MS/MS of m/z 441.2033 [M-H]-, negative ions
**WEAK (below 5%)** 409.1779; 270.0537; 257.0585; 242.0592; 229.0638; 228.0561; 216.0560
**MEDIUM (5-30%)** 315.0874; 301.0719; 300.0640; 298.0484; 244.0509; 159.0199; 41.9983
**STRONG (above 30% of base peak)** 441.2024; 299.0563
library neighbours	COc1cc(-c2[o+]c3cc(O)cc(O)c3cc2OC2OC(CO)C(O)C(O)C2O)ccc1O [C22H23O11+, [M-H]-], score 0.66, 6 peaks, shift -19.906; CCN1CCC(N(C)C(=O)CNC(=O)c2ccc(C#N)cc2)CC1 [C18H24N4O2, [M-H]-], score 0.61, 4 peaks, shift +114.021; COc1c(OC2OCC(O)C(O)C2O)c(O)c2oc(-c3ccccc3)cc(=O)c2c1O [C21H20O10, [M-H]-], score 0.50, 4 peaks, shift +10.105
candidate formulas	C19H37Cl2FN4S (+1.3 ppm), C25H26N6O2 (-2.6 ppm), C27H29F3O2 (-3.1 ppm), C18H31F4N4O2P (-3.4 ppm); 69 CHNOPSFCl formulas within 5 ppm
formula	C25H26N6O2
name	Theliatinib
smiles	C#Cc1cccc(Nc2ncnc3cc(OC)c(NC(=O)N4CC5CCN(C)C5C4)cc23)c1
instrument	Orbitrap ID-X, MSn scans merged into one pseudo-MS2
collision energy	stepped or merged NCE 20/40/45/60
